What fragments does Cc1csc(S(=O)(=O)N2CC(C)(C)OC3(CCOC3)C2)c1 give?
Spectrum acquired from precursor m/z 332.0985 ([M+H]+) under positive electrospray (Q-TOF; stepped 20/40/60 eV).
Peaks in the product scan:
strong (>30%): 84.081 [C5H10N+] 171.126 [C9H17NO2+]
medium (5-30%): 83.049 [C5H7O+] 100.076 [C5H10NO+] 111.027 144.978 [C5H5OS2+] 170.118 [C9H16NO2+] 246.062 [C10H16NO2S2+] 332.099 [C14H22NO4S2+]
weak (<5%): 82.065 [C5H8N+] 85.065 [C5H9O+] 116.984 [C4H5S2+] 128.072 [C6H10NO2+] 139.058 146.974 153.116 [C9H15NO+] 180.084 268.136 314.088 [C14H20NO3S2+]
